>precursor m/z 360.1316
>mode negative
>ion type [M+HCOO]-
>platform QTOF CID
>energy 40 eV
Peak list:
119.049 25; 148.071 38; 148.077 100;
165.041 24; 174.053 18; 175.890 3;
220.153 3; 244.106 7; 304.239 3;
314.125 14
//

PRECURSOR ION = C16H18N5O5-
FORMULA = C15H17N5O3
RDBE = 10
SMILES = NC(=O)Cn1cc(NC(=O)N2CCc3ccc(O)cc3C2)cn1
NAME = N-[1-(carbamoylmethyl)-1H-pyrazol-4-yl]-7-hydroxy-1,2,3,4-tetrahydroisoquinoline-2-carboxamide
